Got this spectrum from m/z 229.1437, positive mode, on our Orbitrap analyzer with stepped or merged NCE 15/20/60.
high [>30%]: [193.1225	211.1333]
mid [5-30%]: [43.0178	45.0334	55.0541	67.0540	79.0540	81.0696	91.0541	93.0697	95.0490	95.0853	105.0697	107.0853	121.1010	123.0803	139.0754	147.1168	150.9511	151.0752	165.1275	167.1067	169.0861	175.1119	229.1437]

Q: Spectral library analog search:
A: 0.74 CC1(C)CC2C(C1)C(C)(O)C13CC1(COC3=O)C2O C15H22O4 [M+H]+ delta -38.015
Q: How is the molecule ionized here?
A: [M+H]+
Q: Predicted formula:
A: C12H20O4
Q: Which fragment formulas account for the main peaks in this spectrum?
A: 211.1333 C12H19O3+, 193.1225 C12H17O2+, 165.1275 C11H17O+, 147.1168 C11H15+, 79.0540 C6H7+
Q: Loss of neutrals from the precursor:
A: H2O (water) to 211.1333; H4O2 (two waters) to 193.1225
Q: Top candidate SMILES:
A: CC1=C(CCCCC(O)C(C)O)COC1=O
